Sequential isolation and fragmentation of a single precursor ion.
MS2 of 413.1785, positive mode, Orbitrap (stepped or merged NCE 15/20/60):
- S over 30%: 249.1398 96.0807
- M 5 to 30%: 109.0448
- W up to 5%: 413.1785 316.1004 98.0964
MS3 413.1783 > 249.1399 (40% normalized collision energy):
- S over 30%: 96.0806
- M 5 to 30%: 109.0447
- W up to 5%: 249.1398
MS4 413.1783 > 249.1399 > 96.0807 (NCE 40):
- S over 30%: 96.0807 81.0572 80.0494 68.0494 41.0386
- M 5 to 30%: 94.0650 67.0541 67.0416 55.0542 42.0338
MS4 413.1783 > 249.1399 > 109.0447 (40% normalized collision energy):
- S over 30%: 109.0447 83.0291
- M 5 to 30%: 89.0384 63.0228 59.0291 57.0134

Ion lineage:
C22H23F2N4O2+ -(C8H5FN2O)-> C14H18FN2O+ -(C8H8FNO)-> C6H10N+
C22H23F2N4O2+ -(C8H5FN2O)-> C14H18FN2O+ -(C7H12N2O)-> C7H6F+
adduct: [M+H]+
formula: C22H22F2N4O2
name: 2-{2-[3-(4-FLUOROPHENYL)-1,2,4-OXADIAZOL-5-YL]PIPERIDIN-1-YL}-N-[(4-FLUOROPHENYL)METHYL]ACETAMIDE
smiles: O=C(CN1CCCCC1c1nc(-c2ccc(F)cc2)no1)NCc1ccc(F)cc1
